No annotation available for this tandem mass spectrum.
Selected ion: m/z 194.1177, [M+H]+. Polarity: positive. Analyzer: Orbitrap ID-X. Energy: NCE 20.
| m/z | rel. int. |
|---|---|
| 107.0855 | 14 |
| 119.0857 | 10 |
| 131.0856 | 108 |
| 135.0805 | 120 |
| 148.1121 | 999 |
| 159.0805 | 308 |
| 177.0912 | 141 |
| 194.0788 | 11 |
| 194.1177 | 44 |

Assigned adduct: [M+H]+. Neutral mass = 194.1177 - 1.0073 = 193.1104 Da.
Exactly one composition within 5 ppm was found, C11H15NO2, at +0.7 ppm and RDBE 5.
Fragments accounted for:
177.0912 C11H13O2+, loss of ammonia (H3N)
159.0805 C11H11O+, loss of H5NO
148.1121 C10H14N+, loss of formic acid (or H2O + CO) (CH2O2)
135.0805 C9H11O+, loss of C2H5NO
131.0856 C10H11+, loss of CH5NO2
Substructure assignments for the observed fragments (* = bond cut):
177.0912 *C(Cc1ccc(C)c(C)c1)C(=O)O
159.0805 *C(=O)C(*)Cc1ccc(C)c(C)c1
148.1121 *C(N)Cc1ccc(C)c(C)c1
131.0856 *C(*)Cc1ccc(C)c(C)c1
We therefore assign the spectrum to Cc1ccc(CC(N)C(=O)O)cc1C, a compound of formula C11H15NO2.
Note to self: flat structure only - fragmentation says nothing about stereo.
